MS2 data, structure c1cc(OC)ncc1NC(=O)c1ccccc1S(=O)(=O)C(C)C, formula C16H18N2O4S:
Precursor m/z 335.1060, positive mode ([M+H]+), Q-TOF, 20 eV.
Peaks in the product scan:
# abundant (above 30% of base peak)
335.106 [C16H19N2O4S+] / 168.996 [C7H5O3S+]
# less abundant (5-30%)
211.043 [C10H11O3S+] / 275.049 [C13H11N2O3S+] / 293.059 [C13H13N2O4S+] / 123.056 [C6H7N2O+] / 170.993
# low abundance (below 5%)
125.071 [C6H9N2O+]
